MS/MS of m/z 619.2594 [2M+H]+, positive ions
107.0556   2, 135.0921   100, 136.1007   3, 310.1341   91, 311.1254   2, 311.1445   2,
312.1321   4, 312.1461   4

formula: C13H19N5O2S
fragments: 135.0921 C8H11N2+
smiles: CN(Cc1cn2c(n1)CCCC2)S(=O)(=O)c1cnn(C)c1
instrument: Bruker timsTOF Pro 2
collision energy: 40 eV
ccs: 241.1
